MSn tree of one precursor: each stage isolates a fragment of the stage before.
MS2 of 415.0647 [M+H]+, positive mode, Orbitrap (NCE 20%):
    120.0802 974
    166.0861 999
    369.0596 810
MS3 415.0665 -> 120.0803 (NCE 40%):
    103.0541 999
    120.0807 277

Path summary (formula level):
C20H20BrN2O3+ -(C12H10BrNO3)-> C8H10N+
1. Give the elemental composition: C20H19BrN2O3
2. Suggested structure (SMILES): O=C(CCn1ccc2cc(Br)ccc21)NC(Cc1ccccc1)C(=O)O
